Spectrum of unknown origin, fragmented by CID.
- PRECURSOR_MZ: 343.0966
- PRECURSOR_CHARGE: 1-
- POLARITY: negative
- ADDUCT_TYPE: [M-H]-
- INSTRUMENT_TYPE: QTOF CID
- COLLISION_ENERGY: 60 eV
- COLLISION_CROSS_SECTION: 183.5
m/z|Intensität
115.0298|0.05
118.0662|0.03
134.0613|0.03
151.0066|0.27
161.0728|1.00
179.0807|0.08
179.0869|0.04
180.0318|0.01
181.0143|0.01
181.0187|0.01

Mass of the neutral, [M-H]- basis: 343.0966 + 1.0073 = 344.1039 Da
Within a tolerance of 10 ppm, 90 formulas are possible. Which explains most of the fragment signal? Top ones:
C16H17N4O3P +0.1 ppm, 100%
C17H17ClN4O2 -0.4 ppm, 100%
C15H13FN6O3 +1.6 ppm, 100%
Same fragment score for C17H17ClN4O2 and C16H17N4O3P; reported formula C17H17ClN4O2 (error -0.4 ppm, RDBE 11).
Working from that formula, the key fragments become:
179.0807 C9H11N2O2-, loss of C8H5ClN2
161.0728 C9H9N2O-, loss of C8H7ClN2O
151.0066 C7H4ClN2-, loss of C10H12N2O2
134.0613 C8H8NO-, loss of C9H8ClN3O
115.0298 C7H3N2-, loss of C10H13ClN2O2
Portions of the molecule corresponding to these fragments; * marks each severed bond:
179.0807 *NC(=O)C12CC3CC(C(=O)N1)C2C3
151.0066 *c1nc2cc(Cl)ccc2[nH]1
134.0613 *C12CC3CC(C(=O)N1)C2C3
115.0298 *c1ccc2[nH]c(*)nc2c1
The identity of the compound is O=C1NC2(C(=O)NCc3nc4cc(Cl)ccc4[nH]3)CC3CC1C2C3, formula C17H17ClN4O2.
